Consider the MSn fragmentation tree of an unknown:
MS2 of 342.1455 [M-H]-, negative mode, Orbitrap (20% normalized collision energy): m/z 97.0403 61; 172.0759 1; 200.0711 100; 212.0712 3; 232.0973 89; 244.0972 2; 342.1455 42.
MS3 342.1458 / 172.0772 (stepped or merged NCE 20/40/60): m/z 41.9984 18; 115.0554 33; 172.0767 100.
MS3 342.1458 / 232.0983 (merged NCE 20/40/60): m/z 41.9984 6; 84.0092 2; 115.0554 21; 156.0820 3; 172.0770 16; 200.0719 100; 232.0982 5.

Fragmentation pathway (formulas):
C18H20N3O4-, minus C7H10N2O3 gives C11H10NO-
C18H20N3O4-, minus C5H6N2O gives C13H14NO3-
Q: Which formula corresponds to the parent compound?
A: C18H21N3O4
Q: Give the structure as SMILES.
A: COC(=O)C(Cc1c[nH]n(C)c1=O)NC(=O)C1Cc2ccccc2C1
